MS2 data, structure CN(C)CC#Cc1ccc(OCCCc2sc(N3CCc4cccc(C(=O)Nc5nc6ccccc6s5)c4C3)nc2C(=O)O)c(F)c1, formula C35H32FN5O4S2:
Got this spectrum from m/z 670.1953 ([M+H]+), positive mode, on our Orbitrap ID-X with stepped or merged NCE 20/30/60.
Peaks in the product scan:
weak, 0-5% | 291.059 [C17H11N2OS+] 227.063 309.069 281.074 [C16H13N2OS+] 133.064 [C9H9O+] 670.195 [C35H33FN5O4S2+] 151.032 [C7H7N2S+]
medium, 5-30% | 327.080 [C17H15N2O3S+] 160.075 [C10H10NO+] 143.049 158.059 293.075 [C17H13N2OS+] 310.101 [C17H16N3OS+] 149.039 [C9H6FO+] 255.058 202.031 115.054 [C9H7+] 477.106 280.066
strong, 30-100% | 58.065 [C3H8N+]
